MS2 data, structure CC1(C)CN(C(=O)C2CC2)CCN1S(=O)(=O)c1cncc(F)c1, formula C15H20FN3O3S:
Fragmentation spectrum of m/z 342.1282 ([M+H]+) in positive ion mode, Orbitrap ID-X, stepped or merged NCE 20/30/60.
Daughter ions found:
strong (>30%): 69.0331 274.1023
medium (5-30%): 41.0384 84.0804 96.0239 114.0345 166.1225 342.1270
